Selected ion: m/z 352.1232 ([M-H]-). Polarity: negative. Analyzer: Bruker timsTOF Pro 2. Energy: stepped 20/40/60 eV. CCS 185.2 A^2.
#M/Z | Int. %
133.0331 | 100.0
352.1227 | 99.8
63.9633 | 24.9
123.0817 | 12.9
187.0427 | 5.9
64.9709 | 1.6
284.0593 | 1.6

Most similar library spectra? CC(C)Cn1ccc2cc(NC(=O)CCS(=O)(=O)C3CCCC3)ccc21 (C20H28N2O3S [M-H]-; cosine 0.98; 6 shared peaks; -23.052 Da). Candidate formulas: C17H23NO5S (+2.2 ppm), C13H22F2N3O4P (-3.2 ppm), C10H20FN7O4S (+6.6 ppm), C11H23ClF3N3O4 (-6.9 ppm), C13H16F5N5O (+8.4 ppm); 69 CHNOPSFCl formulas within 10 ppm. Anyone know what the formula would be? C17H23NO5S. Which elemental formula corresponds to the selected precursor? C17H22NO5S-. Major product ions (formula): 187.0427 C8H11O3S-, 133.0331 C5H9O2S-, 123.0817 C8H11O-, 63.9633 O2S-. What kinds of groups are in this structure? amide; sulfone; benzene ring. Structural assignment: O=C(CCS(=O)(=O)C1CCCC1)Nc1ccc2c(c1)OCCCO2.
